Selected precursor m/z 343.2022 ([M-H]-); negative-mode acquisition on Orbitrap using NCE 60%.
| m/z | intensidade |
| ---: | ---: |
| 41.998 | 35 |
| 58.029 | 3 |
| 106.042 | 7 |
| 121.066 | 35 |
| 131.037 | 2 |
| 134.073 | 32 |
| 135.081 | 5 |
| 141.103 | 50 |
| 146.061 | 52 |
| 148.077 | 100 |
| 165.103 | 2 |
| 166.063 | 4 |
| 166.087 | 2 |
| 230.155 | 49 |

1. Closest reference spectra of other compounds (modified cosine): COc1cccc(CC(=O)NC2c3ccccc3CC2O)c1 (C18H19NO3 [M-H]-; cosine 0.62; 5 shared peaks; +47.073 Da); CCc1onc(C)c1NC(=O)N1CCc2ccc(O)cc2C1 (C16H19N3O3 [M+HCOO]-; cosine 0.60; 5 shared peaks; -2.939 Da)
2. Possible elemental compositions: C15H29ClN6O (+1.0 ppm), C20H28N2O3 (-1.5 ppm), C11H30FN6O3P (-1.8 ppm), C17H29FN2O4 (-4.8 ppm); 15 CHNOPSFCl formulas within 5 ppm
3. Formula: C20H28N2O3
4. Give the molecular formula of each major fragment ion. 230.155 C15H20NO-; 148.077 C9H10NO-; 146.061 C9H8NO-; 141.103 C7H13N2O-; 41.998 CNO-
5. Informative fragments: 41.998 = cyanate
6. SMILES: CCc1cccc2c1OCCC2NC(=O)C1(NC(C)=O)CCCCC1
